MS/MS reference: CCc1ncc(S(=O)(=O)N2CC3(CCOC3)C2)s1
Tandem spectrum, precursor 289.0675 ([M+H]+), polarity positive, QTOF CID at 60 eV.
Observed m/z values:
Peak m/z | 72.999 | 80.050 | 86.006 | 99.014 | 112.022 | 113.030
intensity | 2 | 2 | 2 | 21 | 8 | 100
ion | C2H3NS+ | C5H6N+ | C3H4NS+ | C4H5NS+ | C5H6NS+ | C5H7NS+
CCS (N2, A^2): 168.7
